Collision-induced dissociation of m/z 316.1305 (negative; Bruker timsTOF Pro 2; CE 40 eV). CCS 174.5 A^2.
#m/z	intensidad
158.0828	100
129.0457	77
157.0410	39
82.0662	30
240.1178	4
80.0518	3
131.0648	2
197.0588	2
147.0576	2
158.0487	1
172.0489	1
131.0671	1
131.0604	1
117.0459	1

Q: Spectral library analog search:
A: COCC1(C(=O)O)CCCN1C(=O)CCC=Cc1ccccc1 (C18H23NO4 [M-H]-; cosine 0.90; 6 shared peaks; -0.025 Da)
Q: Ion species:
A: [M-H]-
Q: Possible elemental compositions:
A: C16H19N3O4 (+0.7 ppm), C9H25ClN5O3P (-1.8 ppm), C11H22F3N3O2S (-2.2 ppm), C14H24FN3S2 (-5.6 ppm), C9H24N3O7P (+8.2 ppm); 42 CHNOPSFCl formulas within 10 ppm
Q: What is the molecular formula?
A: C16H19N3O4
Q: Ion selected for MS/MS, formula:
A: C16H18N3O4-
Q: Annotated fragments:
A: 158.0828 C7H12NO3-, 157.0410 C9H5N2O-, 129.0457 C8H5N2-
Q: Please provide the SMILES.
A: COCC1(C(=O)O)CCCN1C(=O)Cc1c[nH]c2ncccc12
